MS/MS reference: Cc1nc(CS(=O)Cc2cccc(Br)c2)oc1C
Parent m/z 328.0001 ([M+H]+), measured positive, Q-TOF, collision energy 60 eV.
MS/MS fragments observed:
above 30% of base peak | 111.068 [C6H9NO+], 110.061 [C6H8NO+]
5-30% | 68.050 [C4H6N+], 82.065 [C5H8N+], 69.034
below 5% | 89.040 [C7H5+]
Ion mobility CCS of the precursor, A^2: 154.4
